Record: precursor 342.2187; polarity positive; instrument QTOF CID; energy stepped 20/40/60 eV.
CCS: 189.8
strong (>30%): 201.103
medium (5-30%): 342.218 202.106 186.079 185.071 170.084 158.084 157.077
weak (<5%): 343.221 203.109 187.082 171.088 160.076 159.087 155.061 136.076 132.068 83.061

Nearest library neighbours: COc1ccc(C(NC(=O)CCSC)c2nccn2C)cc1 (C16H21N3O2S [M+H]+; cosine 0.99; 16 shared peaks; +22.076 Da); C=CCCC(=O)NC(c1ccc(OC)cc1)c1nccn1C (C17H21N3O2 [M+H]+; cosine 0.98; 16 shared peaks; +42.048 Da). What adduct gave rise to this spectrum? [M+H]+. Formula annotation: C20H27N3O2. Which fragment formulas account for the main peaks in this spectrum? 201.103 C12H13N2O+, 186.079 C11H10N2O+, 185.071 C11H9N2O+, 170.084 C11H10N2+, 158.084 C10H10N2+, 157.077 C10H9N2+, 155.061 C10H7N2+. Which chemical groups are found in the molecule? amide, methoxy, benzene ring, imidazole. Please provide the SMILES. C(NC(=O)C1CCCCCC1)(c1ccc(OC)cc1)c1nccn1C.
